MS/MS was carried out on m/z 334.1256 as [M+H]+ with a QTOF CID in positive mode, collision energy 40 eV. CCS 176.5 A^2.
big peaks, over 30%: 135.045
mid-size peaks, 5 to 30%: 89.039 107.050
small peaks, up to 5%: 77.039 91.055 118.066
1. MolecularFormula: C18H17F2NO3
2. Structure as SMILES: O=C(c1cccc(CO)c1)N1CC(O)CC1c1cc(F)ccc1F
